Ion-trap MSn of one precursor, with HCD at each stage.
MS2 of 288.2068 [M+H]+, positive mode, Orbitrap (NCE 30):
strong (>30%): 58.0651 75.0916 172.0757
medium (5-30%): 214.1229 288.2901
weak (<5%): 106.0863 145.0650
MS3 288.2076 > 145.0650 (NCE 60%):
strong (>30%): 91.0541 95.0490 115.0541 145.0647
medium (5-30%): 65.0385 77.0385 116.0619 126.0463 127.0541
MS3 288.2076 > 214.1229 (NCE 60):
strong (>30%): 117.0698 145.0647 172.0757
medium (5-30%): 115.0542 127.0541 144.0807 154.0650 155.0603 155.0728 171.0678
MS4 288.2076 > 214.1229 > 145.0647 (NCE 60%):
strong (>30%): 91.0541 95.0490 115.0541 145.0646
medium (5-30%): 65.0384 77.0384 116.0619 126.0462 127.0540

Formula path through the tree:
C17H26N3O+ -(C3H10N2)-> C14H16NO+
- Neutral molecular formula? C17H25N3O
- Structure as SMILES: CC(C)Oc1ccc(-c2c[nH]cc2CN(C)CCN)cc1
